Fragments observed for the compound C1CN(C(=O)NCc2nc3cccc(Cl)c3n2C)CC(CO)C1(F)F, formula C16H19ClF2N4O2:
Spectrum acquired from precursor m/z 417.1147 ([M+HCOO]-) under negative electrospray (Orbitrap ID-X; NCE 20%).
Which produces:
371.108: 100
351.102: 17
220.027: 15
44.998: 2
